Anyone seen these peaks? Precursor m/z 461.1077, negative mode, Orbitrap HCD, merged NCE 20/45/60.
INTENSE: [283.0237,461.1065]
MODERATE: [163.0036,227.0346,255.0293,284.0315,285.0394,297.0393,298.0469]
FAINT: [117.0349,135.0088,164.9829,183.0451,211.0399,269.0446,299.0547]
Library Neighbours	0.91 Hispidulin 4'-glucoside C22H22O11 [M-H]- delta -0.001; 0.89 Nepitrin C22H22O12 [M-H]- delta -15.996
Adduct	[M-H]-
Formula	C22H22O11
Fragments	297.0393 C16H9O6-, 285.0394 C15H9O6-, 284.0315 C15H8O6-, 283.0237 C15H7O6-, 255.0293 C14H7O5-
Np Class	Shikimates and Phenylpropanoids / Flavonoids / Flavones
Smiles	COc1c(OC2OC(CO)C(O)C(O)C2O)cc2oc(-c3ccc(O)cc3)cc(=O)c2c1O
Name	Homoplantaginin
Reported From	Salvia rosmarinus, Scutellaria albida, among others
